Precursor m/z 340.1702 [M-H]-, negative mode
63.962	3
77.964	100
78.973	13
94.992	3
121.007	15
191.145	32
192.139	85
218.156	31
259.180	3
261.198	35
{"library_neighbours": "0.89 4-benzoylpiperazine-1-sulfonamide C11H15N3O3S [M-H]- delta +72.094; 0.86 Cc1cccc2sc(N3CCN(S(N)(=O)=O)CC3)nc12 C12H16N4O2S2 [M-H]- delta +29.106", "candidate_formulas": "C16H27N3O3S (+0.5 ppm), C14H29F2N3S2 (+1.1 ppm), C11H28ClN7OS (+3.0 ppm), C12H26F2N5O2P (-5.1 ppm); 38 CHNOPSFCl formulas within 10 ppm", "formula": "C16H27N3O3S", "fragments": "261.198 C16H25N2O-, 192.139 C12H18NO-, 77.964 NO2S-", "smiles": "CC12CC3CC(C1)CC(C(=O)N1CCN(S(N)(=O)=O)CC1)(C3)C2", "instrument": "Bruker timsTOF Pro 2", "collision_energy": "60 eV", "ccs": "191.4"}
